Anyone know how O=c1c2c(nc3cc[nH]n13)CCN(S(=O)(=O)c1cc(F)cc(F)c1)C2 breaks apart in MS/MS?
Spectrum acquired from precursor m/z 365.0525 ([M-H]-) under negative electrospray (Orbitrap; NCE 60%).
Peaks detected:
strong (>30%): 160.051
medium (5-30%): 113.020 132.045 176.982
weak (<5%): 132.056 187.062 131.037 106.041
